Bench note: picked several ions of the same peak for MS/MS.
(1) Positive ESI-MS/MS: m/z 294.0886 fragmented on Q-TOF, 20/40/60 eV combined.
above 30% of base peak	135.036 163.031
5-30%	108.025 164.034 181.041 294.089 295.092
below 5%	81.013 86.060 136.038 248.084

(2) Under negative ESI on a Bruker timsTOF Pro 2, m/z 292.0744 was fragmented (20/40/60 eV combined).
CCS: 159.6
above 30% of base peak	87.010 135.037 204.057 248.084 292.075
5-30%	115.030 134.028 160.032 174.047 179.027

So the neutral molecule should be 293.0813 from 294.0886 as [M+H]+; 293.0817 from 292.0744 as [M-H]-.
Formula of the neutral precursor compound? C13H12FN3O4. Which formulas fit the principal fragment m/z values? from the [M-H]- precursor, 248.084 C12H11FN3O2-; 160.032 C8H3FN3-; 135.037 C7H4FN2-; 115.030 C7H3N2-; 87.010 C3H3O3-. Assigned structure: O=C(O)C1CN(C(=O)c2cc(F)cc3[nH]cnc23)CCO1.
